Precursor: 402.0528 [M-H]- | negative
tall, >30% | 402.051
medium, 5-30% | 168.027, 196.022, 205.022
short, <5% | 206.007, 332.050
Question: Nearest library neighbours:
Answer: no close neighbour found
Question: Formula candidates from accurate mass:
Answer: C13H11F6N3O5 (-0.5 ppm), C14H18N3O7PS (-0.6 ppm), C21H10FN3O5 (-0.9 ppm), C10H19Cl2N7O4S (+1.1 ppm), C17H19Cl2NO6 (+2.8 ppm); 110 CHNOPSFCl formulas within 5 ppm
Question: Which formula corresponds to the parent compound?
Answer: C13H11F6N3O5
Question: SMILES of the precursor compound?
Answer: CC(O)(CNC(=O)C(F)(F)F)C(=O)Nc1ccc([N+](=O)[O-])c(C(F)(F)F)c1
Question: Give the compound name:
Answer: Topilutamide
Question: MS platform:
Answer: Orbitrap ID-X
Question: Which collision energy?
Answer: NCE 20%
